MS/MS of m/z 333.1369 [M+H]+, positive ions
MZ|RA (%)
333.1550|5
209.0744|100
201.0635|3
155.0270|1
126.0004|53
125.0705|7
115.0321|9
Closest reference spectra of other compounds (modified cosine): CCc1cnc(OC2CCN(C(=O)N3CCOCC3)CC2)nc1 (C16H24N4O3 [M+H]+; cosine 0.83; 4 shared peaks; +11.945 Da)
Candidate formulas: C16H20N4O2S (-3.2 ppm), C10H19F3N4O5 (-3.4 ppm), C12H22F2O8 (+4.1 ppm); 32 CHNOPSFCl formulas within 5 ppm
Predicted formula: C16H20N4O2S
Identify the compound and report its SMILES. Cc1cc(C)nc(OC2CCCN(C(=O)c3scnc3C)C2)n1
Instrument: Orbitrap ID-X
Energy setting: NCE 30
